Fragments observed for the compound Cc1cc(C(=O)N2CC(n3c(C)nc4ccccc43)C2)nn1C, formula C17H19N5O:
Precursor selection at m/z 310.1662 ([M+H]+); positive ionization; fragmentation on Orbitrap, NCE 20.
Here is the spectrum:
-----
310.166;100 C17H20N5O+,
123.055;31 C6H7N2O+,
178.097;29 C9H12N3O+,
141.066;25
-----
